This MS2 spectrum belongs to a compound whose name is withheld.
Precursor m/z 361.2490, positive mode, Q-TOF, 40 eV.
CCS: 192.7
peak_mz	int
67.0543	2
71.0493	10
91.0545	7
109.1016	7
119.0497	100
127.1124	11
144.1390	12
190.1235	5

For [M+H]+ the neutral molecule weighs 361.2490 - 1.0073 = 360.2417.
Accurate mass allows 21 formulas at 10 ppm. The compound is C21H32N2O3 (+1.2 ppm, 7 rings plus double bonds).
Subformula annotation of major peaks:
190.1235 C12H16NO+, loss of C9H17NO2
144.1390 C8H18NO+, loss of C13H15NO2
127.1124 C8H15O+, loss of C13H18N2O2
119.0497 C8H7O+, loss of C13H26N2O2
109.1016 C8H13+, loss of C13H20N2O3
91.0545 C7H7+, loss of C14H26N2O3
71.0493 C4H7O+, loss of C17H26N2O2
The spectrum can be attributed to 3-methyl-2-[(4-methylphenyl)formamido]-N-[4-(oxolan-2-yl)butan-2-yl]butanamide, C21H32N2O3, Cc1ccc(C(=O)NC(C(=O)NC(C)CCC2CCCO2)C(C)C)cc1.
